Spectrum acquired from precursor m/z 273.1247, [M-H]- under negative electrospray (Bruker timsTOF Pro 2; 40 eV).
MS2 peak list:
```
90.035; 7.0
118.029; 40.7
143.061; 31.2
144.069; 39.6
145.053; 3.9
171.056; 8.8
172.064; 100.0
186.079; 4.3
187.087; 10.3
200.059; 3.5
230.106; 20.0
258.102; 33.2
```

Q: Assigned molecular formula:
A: C15H18N2O3
Q: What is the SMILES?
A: C(C)COC(=O)c1nc(-c2cccc(OC)c2)[nH]c1C
